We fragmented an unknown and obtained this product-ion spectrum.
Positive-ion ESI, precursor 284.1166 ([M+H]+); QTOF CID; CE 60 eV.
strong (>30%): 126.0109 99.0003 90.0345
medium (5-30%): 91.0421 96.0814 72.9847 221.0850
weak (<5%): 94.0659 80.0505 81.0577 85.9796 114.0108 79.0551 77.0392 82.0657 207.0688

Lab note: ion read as [M+H]+, so M = 284.1166 - 1.0073 = 283.1093 Da.
22 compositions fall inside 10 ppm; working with C13H18ClN3O2 (+2.0 ppm; RDBE 6).
Explaining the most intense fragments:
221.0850 C12H14ClN2+, loss of CH5NO2
126.0109 C6H5ClN+, loss of C7H14N2O2
96.0814 C6H10N+, loss of C7H9ClN2O2
94.0659 C6H8N+, loss of C7H11ClN2O2
91.0421 C6H5N+, loss of C7H14ClN2O2
90.0345 C6H4N+, loss of C7H15ClN2O2
80.0505 C5H6N+, loss of C8H13ClN2O2
Structure: NC(=O)CC1(O)CCCN(Cc2ccncc2Cl)C1 (C13H18ClN3O2).
